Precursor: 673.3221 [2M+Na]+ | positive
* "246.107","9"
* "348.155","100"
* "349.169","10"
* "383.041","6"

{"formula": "C16H19N7O", "smiles": "CN(Cc1ncccn1)C(=O)c1cc(C(C)(C)C)n2ncnc2n1", "instrument": "Bruker timsTOF Pro 2", "collision_energy": "40 eV", "ccs": "254.3"}
